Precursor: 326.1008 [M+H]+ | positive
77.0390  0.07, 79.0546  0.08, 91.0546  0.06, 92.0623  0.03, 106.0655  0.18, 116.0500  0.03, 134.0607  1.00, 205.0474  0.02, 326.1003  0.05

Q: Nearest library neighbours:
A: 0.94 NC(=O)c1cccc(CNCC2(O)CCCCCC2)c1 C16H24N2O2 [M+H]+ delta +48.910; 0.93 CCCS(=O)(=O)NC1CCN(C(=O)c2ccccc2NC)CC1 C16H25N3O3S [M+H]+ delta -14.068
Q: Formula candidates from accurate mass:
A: C16H14F3NO3 (+2.9 ppm), C13H19Cl2F2N3 (+3.4 ppm), C18H15NO5 (-4.6 ppm), C11H15N7O3S (-6.7 ppm); 62 CHNOPSFCl formulas within 10 ppm
Q: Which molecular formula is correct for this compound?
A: C16H14F3NO3
Q: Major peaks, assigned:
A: 106.0655 C7H8N+, 91.0546 C7H7+, 79.0546 C6H7+, 77.0390 C6H5+
Q: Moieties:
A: amide; benzene ring; trifluoromethyl
Q: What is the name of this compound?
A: 3-{[2-(2,2,2-trifluoroethoxy)phenoxy]methyl}benzamide
Q: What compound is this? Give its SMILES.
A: NC(=O)c1cccc(COc2ccccc2OCC(F)(F)F)c1
Q: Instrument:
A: Bruker timsTOF Pro 2
Q: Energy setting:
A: stepped 20/40/60 eV
Q: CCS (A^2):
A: 166.0
